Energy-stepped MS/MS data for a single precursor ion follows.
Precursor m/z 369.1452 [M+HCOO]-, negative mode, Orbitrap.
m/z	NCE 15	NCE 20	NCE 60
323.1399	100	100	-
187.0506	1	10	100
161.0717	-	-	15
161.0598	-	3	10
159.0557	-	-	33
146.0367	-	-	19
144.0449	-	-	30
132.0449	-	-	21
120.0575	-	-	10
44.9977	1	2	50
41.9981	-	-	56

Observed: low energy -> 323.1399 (C19H19N2O3-) base peak; high energy -> 187.0506 (C10H7N2O2-) base peak.
fragments: 323.1399 C19H19N2O3-, 187.0506 C10H7N2O2-, 161.0717 C9H9N2O-, 159.0557 C9H7N2O-, 146.0367 C9H6O2-, 144.0449 C9H6NO-, 132.0449 C8H6NO-, 41.9981 CNO-
formula: C19H20N2O3
smiles: COc1cc(CC(=O)Nc2cccc3c2CCNC3=O)ccc1C
